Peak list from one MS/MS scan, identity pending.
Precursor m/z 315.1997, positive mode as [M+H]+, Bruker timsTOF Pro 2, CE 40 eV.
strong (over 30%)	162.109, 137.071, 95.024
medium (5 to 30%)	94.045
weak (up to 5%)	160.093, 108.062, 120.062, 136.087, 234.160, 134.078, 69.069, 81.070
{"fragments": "162.109 C8H14F2N+, 160.093 C8H12F2N+, 137.071 C7H9N2O+, 95.024 C4H3N2O+, 94.045 C3H6F2N+", "formula": "C15H24F2N4O", "smiles": "CC(C)n1ccc(C(=O)NCC2CCN(CC(F)F)CC2)n1"}
